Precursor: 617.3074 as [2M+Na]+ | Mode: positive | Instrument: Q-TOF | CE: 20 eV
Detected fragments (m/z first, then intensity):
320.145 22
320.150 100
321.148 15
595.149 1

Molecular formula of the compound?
C16H19N5O
Formula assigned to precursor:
C32H38N10NaO2+
